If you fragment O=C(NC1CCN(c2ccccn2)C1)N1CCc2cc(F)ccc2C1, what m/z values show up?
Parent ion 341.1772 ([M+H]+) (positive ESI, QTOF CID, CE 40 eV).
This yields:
mz,intensity,formula
190.0981,100,C10H12N3O+
147.0926,38,
160.0564,17,C10H7FN+
178.0671,12,C10H9FNO+
135.0614,10,C9H8F+
145.0768,6,
132.0691,4,
162.1035,4,
